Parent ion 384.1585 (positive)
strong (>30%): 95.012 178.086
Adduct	[M+H]+
Formula	C17H25N3O5S
Smiles	O=C(NCCN1CCS(=O)(=O)CC1)C1CCCCN1C(=O)c1ccco1
Instrument	Orbitrap ID-X
Collision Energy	NCE 60%
